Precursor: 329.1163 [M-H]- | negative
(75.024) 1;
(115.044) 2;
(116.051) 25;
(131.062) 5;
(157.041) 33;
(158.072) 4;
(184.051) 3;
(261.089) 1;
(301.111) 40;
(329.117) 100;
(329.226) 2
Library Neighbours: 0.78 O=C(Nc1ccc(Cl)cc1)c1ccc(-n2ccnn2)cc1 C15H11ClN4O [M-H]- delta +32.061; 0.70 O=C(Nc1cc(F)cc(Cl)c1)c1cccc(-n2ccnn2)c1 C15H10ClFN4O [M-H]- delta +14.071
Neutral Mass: 330.1229
Formula: C18H14N6O
Groups: amide, benzene ring, pyrazole
Smiles: O=C(Nc1cccc(-n2cccn2)c1)c1cccc(-n2ccnn2)c1
Instrument: Bruker timsTOF Pro 2
Collision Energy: stepped 20/40/60 eV
Ccs: 183.9
